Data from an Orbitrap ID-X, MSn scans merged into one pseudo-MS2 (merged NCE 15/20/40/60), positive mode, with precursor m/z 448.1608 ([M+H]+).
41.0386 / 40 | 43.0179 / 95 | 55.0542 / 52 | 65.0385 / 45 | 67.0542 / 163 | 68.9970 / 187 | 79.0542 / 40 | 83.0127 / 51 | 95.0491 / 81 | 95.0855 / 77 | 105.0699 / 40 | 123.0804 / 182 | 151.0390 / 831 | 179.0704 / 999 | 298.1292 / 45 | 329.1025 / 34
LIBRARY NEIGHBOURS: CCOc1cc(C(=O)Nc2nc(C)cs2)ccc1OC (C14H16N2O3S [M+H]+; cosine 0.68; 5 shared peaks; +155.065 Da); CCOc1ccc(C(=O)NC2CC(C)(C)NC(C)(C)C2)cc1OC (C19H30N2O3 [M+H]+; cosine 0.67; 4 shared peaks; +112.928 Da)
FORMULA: C22H25NO9
RDBE: 11
CLASS: Depsides and depsidones
SMILES: Cc1cc(OC(=O)c2c(C)c(C)c(O)c(C)c2O)cc(O)c1C(=O)NC(C(=O)O)C(C)O
NAME: 2-[[4-(2,4-dihydroxy-3,5,6-trimethylbenzoyl)oxy-2-hydroxy-6-methylbenzoyl]amino]-3-hydroxybutanoic acid
